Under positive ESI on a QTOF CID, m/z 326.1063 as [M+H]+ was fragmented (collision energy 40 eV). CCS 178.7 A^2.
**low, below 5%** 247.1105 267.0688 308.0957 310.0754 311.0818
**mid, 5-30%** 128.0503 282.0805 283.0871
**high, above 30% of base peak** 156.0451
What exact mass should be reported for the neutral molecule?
325.0982
Neutral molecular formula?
C18H16ClN3O
Which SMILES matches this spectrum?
CN(C)c1cc(NC(=O)c2cccc3cccnc23)ccc1Cl
